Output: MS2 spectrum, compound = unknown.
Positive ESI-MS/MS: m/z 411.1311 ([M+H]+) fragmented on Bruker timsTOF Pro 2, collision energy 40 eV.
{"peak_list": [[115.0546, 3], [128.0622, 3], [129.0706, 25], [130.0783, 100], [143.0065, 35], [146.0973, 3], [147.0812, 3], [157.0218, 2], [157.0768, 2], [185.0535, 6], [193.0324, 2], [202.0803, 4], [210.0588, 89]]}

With [M+H]+ as the ion type, we get M = 411.1311 - 1.0073 = 410.1238.
formula_candidates=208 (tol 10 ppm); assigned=C20H24ClFN2O2S; error=+1.8 ppm; rdbe=9
Diagnostic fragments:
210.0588 C10H12NO2S+, loss of C10H13ClFN
202.0803 C10H14ClFN+, loss of C10H11NO2S
185.0535 C10H11ClF+, loss of C10H14N2O2S
130.0783 C10H10+, loss of C10H15ClFN2O2S
115.0546 C9H7+, loss of C11H18ClFN2O2S
Annotation: CC(C)(CNC1CCCc2ccc(S(N)(=O)=O)cc21)c1cccc(Cl)c1F, C20H24ClFN2O2S
